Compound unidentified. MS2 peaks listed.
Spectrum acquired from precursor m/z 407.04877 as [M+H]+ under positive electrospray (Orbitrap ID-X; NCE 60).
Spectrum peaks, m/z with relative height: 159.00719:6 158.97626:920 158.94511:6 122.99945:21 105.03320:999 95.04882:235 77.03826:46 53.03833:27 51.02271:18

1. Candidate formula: C18H16Cl2N4OS
2. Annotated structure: c1(Cl)ccc(CSc2nnc(CNC(=O)c3ccccc3)n2C)cc1Cl
